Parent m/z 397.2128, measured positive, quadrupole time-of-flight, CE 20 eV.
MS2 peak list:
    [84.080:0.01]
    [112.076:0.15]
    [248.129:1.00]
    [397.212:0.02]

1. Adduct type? [M+H]+
2. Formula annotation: C23H28N2O4
3. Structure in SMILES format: N(Cc1ccc(OCC(=O)N2CCCC2)c(OC)c1)C1c2ccccc2CC1O
